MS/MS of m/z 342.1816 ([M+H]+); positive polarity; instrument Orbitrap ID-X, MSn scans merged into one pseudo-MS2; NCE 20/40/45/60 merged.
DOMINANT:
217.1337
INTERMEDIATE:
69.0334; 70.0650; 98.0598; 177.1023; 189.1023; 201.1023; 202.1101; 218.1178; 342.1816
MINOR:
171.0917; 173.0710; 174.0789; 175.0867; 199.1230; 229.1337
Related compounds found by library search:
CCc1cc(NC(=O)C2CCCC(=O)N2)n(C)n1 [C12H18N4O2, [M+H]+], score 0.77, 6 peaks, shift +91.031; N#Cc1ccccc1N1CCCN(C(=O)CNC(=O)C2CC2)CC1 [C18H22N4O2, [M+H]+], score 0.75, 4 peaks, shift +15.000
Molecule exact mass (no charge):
341.1739
Neutral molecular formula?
C19H23N3O3
Which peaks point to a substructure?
70.0650 = pyrrolinium (proline/pyrrolidine immonium)
Chemical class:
Amino acids, peptides, and analogues
Proper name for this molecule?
Coluracetam
Which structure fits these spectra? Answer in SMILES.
Cc1oc2nc3c(c(NC(=O)CN4CCCC4=O)c2c1C)CCCC3
